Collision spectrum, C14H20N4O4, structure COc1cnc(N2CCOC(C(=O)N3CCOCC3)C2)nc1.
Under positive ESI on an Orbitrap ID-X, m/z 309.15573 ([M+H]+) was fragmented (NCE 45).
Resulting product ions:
over 30%	194.09238 / 166.09753
5 to 30%	138.06619
up to 5%	309.15625 / 176.08197 / 152.08177 / 88.07559
